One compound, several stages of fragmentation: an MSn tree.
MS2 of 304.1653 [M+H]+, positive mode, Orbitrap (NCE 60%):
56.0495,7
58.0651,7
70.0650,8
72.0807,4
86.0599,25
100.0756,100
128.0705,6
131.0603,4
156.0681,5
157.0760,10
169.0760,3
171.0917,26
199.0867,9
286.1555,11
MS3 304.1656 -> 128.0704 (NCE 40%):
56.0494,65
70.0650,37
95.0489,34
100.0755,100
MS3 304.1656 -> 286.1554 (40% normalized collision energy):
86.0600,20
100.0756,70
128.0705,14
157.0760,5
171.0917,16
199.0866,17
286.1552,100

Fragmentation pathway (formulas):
C16H22N3O3+ -(C10H12N2O)-> C6H10NO2+
C16H22N3O3+ -(H2O)-> C16H20N3O2+
1. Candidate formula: C16H21N3O3
2. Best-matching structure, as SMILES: CCC(O)c1nc2ccccc2n1CC(=O)N1CCOCC1
3. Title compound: 2-[2-(1-hydroxypropyl)-1H-benzimidazol-1-yl]-1-(morpholin-4-yl)ethanone
